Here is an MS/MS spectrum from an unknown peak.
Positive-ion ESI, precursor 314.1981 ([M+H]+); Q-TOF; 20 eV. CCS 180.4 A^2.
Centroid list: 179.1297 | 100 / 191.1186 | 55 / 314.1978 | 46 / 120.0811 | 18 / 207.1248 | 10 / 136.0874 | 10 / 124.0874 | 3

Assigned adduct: [M+H]+. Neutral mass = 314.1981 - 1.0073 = 313.1908 Da.
Formula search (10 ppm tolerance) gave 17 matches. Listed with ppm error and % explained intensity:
C17H23N5O +1.8 ppm, 100%
C14H24FN5O2 -1.9 ppm, 100%
C15H28N3O2P -3.5 ppm, 100%
C16H27NO5 +6.1 ppm, 72%
C14H27N5OS -9.0 ppm, 100%
Candidate C17H23N5O preferred (+1.8 ppm, RDBE 9); candidates such as C14H24FN5O2 achieve the same coverage only with more heteroatom kinds.
Observed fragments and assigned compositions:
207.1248 C10H15N4O+, loss of C7H9N
191.1186 C11H15N2O+, loss of C6H9N3
179.1297 C9H15N4+, loss of C8H9NO
136.0874 C7H10N3+, loss of C10H14N2O
120.0811 C8H10N+, loss of C9H14N4O
Bond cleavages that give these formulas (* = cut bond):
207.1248 *C(=O)CN(C)Cc1nc(C2CC2)nn1C
191.1186 *CN(C)CC(=O)Nc1ccc(C)cc1
179.1297 *CN(C)Cc1nc(C2CC2)nn1C
136.0874 *Cc1nc(C2CC2)nn1C
Final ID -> Cc1ccc(NC(=O)CN(C)Cc2nc(C3CC3)nn2C)cc1 | C17H23N5O
